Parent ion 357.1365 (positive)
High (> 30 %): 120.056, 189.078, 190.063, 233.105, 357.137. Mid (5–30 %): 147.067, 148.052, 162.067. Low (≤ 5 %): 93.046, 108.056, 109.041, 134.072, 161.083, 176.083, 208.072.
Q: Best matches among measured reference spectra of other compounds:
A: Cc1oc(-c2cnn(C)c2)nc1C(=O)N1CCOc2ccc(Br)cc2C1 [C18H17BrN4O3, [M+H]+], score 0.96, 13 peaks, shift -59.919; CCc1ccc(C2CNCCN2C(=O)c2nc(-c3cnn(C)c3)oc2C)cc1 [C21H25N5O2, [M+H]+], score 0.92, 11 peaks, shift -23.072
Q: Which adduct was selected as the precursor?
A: [M+H]+
Q: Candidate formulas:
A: C18H17FN4O3 (+2.1 ppm), C10H21FN6O5S (+3.9 ppm), C21H16N4O2 (+5.3 ppm); 81 CHNOPSFCl formulas within 10 ppm
Q: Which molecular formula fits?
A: C18H17FN4O3
Q: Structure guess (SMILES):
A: Cc1oc(-c2cnn(C)c2)nc1C(=O)N1CCOc2cccc(F)c2C1
Q: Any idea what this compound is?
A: 6-fluoro-4-[5-methyl-2-(1-methyl-1H-pyrazol-4-yl)-1,3-oxazole-4-carbonyl]-2,3,4,5-tetrahydro-1,4-benzoxazepine
Q: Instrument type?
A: Bruker timsTOF Pro 2
Q: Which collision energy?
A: 20/40/60 eV combined
Q: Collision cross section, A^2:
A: 180.0
